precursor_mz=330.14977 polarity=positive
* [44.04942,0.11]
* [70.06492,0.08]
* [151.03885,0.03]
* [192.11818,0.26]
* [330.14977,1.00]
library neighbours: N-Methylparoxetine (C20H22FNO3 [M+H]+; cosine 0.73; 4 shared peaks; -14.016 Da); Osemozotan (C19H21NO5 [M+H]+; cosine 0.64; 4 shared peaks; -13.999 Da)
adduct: [M+H]+
candidate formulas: C19H20FNO3 (-0.7 ppm), C15H19N7S (+0.7 ppm), C13H26Cl2FN3O (-3.7 ppm); 24 CHNOPSFCl formulas within 5 ppm
formula: C19H20FNO3
fragments: 192.11818 C12H15FN+, 151.03885 C8H7O3+, 70.06492 C4H8N+, 44.04942 C2H6N+
groups: secondary amine; benzene ring; piperidine; aryl fluoride
name: paroxetine
smiles: Fc1ccc(C2CCNCC2COc2ccc3c(c2)OCO3)cc1
instrument: Orbitrap ID-X
collision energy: 20% (normalized)
